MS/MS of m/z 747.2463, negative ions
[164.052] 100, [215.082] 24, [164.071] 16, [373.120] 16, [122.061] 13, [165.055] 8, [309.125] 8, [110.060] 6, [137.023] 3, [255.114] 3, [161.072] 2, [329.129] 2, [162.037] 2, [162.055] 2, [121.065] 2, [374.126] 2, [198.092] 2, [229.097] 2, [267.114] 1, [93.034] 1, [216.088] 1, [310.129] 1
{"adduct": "[2M-H]-", "neutral_mass": "374.1278", "formula": "C19H19FN2O5", "smiles": "Cc1oc(CNC(=O)CCN2C(=O)CCc3cc(F)ccc32)cc1C(=O)O", "instrument": "Bruker timsTOF Pro 2", "collision_energy": "60 eV", "ccs": "273.3"}
